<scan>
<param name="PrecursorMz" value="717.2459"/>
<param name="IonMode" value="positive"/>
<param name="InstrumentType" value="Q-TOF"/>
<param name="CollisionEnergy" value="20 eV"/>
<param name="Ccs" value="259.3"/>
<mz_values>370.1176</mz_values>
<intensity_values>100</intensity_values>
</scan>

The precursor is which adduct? [2M+Na]+
State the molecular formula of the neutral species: C20H17N3O3
